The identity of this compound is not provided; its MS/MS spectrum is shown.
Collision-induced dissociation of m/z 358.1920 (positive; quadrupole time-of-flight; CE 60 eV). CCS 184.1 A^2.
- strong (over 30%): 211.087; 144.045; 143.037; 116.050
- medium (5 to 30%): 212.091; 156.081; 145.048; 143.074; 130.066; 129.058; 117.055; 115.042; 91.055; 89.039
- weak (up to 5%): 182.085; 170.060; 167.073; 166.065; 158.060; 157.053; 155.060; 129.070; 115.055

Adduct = [M+H]+
Formula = C23H23N3O
Name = N-benzyl-1-(3-cyanopropyl)-N-cyclopropyl-1H-indole-3-carboxamide
Smiles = N#CCCCn1cc(C(=O)N(Cc2ccccc2)C2CC2)c2ccccc21
